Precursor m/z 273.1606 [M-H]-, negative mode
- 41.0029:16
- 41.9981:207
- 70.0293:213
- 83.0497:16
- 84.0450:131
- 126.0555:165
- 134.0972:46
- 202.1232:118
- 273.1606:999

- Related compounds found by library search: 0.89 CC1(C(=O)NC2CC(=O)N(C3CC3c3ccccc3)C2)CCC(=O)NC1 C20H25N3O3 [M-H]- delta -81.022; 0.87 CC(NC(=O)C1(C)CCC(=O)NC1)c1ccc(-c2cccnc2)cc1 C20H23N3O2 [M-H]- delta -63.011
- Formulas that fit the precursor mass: C16H22N2O2 (-0.9 ppm), C11H23ClN6 (+2.2 ppm), C9H22N8S (-3.4 ppm), C11H22F4N2O (+3.8 ppm), C9H19FN8O (+4.7 ppm)
- MolecularFormula: C16H22N2O2
- What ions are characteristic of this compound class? 41.9981 = cyanate
- Functional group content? amide, lactam, benzene ring
- Structural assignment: C(=O)(Nc1ccc(C)c(CC)c1)C1(C)CCC(=O)NC1
- Which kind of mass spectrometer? Orbitrap ID-X
- Collision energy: stepped or merged NCE 20/45/60
